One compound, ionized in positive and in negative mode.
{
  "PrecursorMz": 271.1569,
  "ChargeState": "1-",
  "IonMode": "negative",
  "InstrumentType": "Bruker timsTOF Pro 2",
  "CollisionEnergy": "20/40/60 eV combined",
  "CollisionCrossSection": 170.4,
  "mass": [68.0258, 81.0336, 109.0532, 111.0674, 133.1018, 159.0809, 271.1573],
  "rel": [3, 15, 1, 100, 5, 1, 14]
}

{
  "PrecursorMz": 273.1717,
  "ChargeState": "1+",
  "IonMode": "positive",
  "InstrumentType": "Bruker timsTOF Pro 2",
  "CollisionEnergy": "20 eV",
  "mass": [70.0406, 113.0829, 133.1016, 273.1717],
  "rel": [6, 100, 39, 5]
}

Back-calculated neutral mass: 272.1642 from 271.1569 as [M-H]-; 272.1644 from 273.1717 as [M+H]+.
1. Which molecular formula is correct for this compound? C15H20N4O
2. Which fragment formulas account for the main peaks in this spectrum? from the [M+H]+ precursor, 133.1016 C10H13+, 113.0829 C4H9N4+, 70.0406 C2H4N3+
3. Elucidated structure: Cc1cc(C)c(CC(=O)N(C)Cc2nnc[nH]2)c(C)c1
